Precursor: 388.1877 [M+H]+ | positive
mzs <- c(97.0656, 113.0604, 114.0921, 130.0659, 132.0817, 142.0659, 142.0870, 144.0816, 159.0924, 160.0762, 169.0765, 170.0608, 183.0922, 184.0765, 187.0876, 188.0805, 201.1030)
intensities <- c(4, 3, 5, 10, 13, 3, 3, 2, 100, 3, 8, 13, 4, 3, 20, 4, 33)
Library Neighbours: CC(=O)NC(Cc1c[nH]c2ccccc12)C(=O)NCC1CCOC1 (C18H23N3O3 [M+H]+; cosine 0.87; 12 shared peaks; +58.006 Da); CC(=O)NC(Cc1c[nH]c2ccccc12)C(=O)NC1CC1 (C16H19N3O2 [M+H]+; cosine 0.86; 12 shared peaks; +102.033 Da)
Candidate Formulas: C20H25N3O5 (+2.6 ppm), C18H27F2N3O2S (+3.1 ppm), C17H29N3O5S (-6.1 ppm), C13H22FN9O4 (+6.6 ppm); 78 CHNOPSFCl formulas within 10 ppm
Formula: C20H25N3O5
Precursor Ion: C20H26N3O5+
Smiles: CC(=O)NC(Cc1c[nH]c2ccccc12)C(=O)NCC1(C(=O)O)CCOCC1
Instrument: Bruker timsTOF Pro 2
Collision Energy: 40 eV
Ccs: 191.2
